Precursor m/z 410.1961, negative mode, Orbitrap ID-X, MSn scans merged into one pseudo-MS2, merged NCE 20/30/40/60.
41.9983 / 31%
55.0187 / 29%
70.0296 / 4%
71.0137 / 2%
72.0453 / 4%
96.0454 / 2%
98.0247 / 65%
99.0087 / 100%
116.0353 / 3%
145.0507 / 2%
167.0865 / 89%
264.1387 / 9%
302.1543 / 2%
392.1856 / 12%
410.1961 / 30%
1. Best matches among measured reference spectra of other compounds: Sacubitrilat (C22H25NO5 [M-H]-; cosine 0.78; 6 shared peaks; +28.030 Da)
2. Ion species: [M-H]-
3. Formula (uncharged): C24H29NO5
4. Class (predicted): Benzenoids > Benzene and substituted derivatives > Biphenyls and derivatives
5. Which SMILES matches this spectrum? CCOC(=O)C(C)CC(Cc1ccc(-c2ccccc2)cc1)NC(=O)CCC(=O)O
6. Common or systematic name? Sacubitril
